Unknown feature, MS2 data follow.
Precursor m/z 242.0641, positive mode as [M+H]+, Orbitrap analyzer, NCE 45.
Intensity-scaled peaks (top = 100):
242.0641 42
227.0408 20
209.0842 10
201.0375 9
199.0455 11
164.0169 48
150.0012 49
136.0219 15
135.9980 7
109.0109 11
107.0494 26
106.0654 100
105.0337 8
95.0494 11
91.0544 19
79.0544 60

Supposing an [M+H]+ ion, M works out to 242.0641 - 1.0073 = 241.0568 Da.
There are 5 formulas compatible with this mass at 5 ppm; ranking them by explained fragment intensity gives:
C14H11NOS +2.9 ppm, 100%
C11H12FNO2S -1.9 ppm, 88%
C6H13ClFN5S +1.7 ppm, 69%
Going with C14H11NOS here - most fragments fit it, +2.9 ppm off, RDBE 10.
Which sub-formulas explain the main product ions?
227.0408 C13H9NOS+, loss of a methyl radical (CH3)
199.0455 C12H9NS+, loss of C2H3O
150.0012 C7H4NOS+, loss of C7H8
91.0544 C7H7+, loss of C7H5NOS
79.0544 C6H7+, loss of C8H5NOS
Substructure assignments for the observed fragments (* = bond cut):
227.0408 *c1ccc(-n2sc3ccccc3c2=O)cc1
150.0012 *n1sc2ccccc2c1=O
91.0544 *c1ccc(C)cc1
79.0544 *c1ccc(*)cc1
What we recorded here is PBIT, with formula C14H11NOS and SMILES c12ccccc1sn(-c1ccc(C)cc1)c2=O.
Be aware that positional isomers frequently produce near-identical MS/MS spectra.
